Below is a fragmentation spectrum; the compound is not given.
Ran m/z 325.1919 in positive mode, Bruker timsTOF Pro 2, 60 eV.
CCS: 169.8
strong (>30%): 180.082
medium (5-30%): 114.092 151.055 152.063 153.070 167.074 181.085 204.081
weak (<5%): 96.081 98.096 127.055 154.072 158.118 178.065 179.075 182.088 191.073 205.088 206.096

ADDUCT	[M+H]+
FORMULA	C20H24N2O2
NAME	1-[3-(9H-carbazol-9-yl)-2-hydroxypropyl]piperidin-4-ol
SMILES	OC1CCN(CC(O)Cn2c3ccccc3c3ccccc32)CC1
